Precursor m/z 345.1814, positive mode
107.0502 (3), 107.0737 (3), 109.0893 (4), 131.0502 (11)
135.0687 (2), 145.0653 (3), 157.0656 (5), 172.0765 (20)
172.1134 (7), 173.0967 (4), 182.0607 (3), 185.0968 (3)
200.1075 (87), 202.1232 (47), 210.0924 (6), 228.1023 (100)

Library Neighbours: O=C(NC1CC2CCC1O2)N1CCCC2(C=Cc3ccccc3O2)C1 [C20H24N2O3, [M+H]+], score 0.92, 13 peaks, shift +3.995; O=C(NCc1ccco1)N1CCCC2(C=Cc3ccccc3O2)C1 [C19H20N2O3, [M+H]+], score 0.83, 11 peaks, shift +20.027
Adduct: [M+H]+
Neutral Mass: 344.1736
Candidate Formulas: C19H24N2O4 (+1.5 ppm), C20H20N6 (-2.4 ppm), C14H30FO6P (-6.6 ppm), C14H30F2N2OS2 (-7.7 ppm); 52 CHNOPSFCl formulas within 10 ppm
Formula: C19H24N2O4
Smiles: COC1COCC1NC(=O)N1CCCC2(C=Cc3ccccc3O2)C1
Name: rac-N-[(3R,4R)-4-methoxyoxolan-3-yl]spiro[chromene-2,3'-piperidine]-1'-carboxamide
Instrument: Bruker timsTOF Pro 2
Collision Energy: 40 eV
Ccs: 175.8
